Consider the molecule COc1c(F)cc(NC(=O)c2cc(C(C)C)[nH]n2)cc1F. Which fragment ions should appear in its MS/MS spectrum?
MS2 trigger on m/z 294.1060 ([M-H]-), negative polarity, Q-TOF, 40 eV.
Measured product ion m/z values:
**High** 143.0189
**Mid** 167.0194, 279.0840
**Low** 170.0058, 109.0775
